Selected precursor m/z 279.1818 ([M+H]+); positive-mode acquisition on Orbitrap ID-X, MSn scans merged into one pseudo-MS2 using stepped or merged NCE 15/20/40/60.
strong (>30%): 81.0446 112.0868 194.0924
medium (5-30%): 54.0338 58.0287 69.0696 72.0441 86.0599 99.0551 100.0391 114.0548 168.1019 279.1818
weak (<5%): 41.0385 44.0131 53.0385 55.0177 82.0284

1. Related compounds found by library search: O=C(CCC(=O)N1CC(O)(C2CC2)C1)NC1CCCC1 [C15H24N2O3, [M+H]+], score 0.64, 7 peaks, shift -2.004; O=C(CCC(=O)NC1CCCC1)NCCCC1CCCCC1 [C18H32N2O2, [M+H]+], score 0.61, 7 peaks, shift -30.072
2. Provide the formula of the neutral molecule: C14H22N4O2
3. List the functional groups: amide; pyrazole
4. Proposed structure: CN(Cc1ccn[nH]1)C(=O)CCC(=O)NC1CCCC1
